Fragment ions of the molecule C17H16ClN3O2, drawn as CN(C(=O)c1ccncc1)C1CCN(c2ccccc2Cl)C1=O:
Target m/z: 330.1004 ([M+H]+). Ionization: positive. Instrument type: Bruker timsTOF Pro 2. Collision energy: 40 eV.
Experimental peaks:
**large [over 30%]** 330.102 302.106 287.083 237.103 223.064 140.027 108.069 80.051
CCS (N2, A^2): 179.8
